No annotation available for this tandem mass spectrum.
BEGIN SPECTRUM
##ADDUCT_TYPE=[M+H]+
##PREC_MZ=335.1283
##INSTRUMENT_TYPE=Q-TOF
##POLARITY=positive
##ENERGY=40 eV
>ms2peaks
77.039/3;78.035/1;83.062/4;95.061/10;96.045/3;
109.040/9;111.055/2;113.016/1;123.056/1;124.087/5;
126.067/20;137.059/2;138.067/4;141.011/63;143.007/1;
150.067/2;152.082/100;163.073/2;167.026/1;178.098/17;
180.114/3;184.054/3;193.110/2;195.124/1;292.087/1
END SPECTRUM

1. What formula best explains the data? C16H19ClN4O2
2. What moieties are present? phenol, methoxy, tertiary amine, aniline nitrogen, benzene ring, piperazine, pyrimidine
3. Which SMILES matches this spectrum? n1ccc(OC)nc1N1CCN(Cc2cc(O)cc(Cl)c2)CC1
